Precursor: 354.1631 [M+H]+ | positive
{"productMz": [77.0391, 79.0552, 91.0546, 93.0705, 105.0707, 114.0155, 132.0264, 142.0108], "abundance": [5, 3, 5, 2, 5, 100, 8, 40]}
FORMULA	C17H21F2N3O3
GROUPS	amide; pyridine; piperidine; aryl fluoride
SMILES	NC(=O)C1CCOC1CC1CCN(C(=O)c2ncc(F)cc2F)CC1
INSTRUMENT	Bruker timsTOF Pro 2
COLLISION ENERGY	60 eV
CCS	171.8
